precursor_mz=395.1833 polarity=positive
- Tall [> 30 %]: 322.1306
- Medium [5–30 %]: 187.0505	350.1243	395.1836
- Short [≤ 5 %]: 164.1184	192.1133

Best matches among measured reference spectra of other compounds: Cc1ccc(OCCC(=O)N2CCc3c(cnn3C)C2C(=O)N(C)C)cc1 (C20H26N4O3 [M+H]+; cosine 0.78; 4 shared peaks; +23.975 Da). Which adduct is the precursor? [M+H]+. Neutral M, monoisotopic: 394.1753. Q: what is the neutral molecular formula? C20H22N6O3. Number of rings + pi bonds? 13. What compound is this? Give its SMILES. c12cnn(C)c1CCN(C(=O)c1ccc(-c3nc(C)no3)cc1)C2C(=O)N(C)C. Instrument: Bruker timsTOF Pro 2. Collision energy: 20 eV. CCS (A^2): 206.7.
